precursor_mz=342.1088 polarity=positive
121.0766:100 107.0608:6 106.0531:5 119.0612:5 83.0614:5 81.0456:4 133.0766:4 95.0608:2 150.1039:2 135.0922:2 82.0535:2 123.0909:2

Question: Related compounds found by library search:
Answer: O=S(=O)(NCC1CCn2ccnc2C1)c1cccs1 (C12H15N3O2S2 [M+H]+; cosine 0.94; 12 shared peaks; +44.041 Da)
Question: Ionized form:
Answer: [M+H]+
Question: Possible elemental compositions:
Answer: C10H21ClN5O4P (-1.3 ppm), C15H17F2N3O2S (+1.7 ppm), C20H14F3NO (-3.6 ppm), C21H15N3S (+8.4 ppm); 79 CHNOPSFCl formulas within 10 ppm
Question: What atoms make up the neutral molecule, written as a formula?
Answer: C15H17F2N3O2S
Question: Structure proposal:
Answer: Cc1cc(S(=O)(=O)NCC2CCn3ccnc3C2)c(F)cc1F
Question: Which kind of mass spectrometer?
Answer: Bruker timsTOF Pro 2
Question: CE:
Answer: 60 eV
Question: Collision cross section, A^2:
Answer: 173.3
